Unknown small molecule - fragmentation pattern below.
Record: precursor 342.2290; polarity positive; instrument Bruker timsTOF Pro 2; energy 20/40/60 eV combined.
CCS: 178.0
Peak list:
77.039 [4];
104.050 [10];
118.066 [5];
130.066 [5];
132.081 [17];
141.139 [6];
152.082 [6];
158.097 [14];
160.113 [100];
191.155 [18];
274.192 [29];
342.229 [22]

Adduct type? [M+H]+
Assigned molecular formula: C19H27N5O
Connectivity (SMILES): C1(N(C)C(=O)NCCCn2ccnc2)CCCN(c2ccccc2)C1
